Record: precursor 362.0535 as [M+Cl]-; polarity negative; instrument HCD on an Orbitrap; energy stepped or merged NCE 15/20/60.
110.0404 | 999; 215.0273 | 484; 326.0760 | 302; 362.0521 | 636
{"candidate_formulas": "C17H14FN3OS (-0.2 ppm), C11H22ClN3O2S2 (-0.3 ppm), C14H15F2N3O2S (-3.7 ppm), C8H14F5N3O5 (-3.9 ppm); 33 CHNOPSFCl formulas within 5 ppm", "formula": "C17H14FN3OS", "fragments": "326.0760 C17H13FN3OS-", "neutral_losses": "ClH (hydrogen chloride) to 326.0760", "smiles": "O=C(NCc1cccnc1-c1cccs1)Nc1ccccc1F"}
